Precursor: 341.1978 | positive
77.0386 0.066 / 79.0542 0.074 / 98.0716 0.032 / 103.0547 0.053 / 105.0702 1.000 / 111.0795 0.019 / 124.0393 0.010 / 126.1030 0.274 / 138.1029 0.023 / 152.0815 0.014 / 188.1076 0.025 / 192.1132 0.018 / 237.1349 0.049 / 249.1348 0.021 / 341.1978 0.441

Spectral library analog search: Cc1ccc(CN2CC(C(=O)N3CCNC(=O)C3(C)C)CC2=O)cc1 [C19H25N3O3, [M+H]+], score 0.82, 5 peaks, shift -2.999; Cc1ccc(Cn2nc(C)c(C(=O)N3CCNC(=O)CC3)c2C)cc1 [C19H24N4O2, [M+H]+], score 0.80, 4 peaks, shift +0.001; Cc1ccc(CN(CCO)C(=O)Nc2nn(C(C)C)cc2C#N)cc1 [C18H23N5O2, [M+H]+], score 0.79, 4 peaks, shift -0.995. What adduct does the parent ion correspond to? [M+H]+. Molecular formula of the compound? C19H24N4O2. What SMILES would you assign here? CCc1cc(NC(=O)C2CCC(=O)N2Cc2ccc(C)cc2)n(C)n1. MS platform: Bruker timsTOF Pro 2. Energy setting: stepped 20/40/60 eV. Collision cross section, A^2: 180.4.
